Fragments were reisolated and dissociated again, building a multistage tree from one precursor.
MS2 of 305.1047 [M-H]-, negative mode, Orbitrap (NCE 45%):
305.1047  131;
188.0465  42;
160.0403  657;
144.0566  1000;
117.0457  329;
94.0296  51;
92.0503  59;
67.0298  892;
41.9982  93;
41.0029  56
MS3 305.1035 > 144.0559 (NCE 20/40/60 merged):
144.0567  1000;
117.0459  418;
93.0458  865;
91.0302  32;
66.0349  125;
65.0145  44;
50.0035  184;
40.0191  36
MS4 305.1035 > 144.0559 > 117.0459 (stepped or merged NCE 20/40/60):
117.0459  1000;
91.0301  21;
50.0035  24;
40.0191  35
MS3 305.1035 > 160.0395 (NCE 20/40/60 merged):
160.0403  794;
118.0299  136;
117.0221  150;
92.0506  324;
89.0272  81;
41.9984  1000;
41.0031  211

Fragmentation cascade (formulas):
C17H13N4O2- -(C9H7NO2)-> C8H6N3- -(CHN)-> C7H5N2-
C17H13N4O2- -(C8H7N3)-> C9H6NO2-
Formula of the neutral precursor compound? C17H14N4O2. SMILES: C(C)(=O)c1cccc(NC(=O)c2ccc(-n3cccn3)nc2)c1.
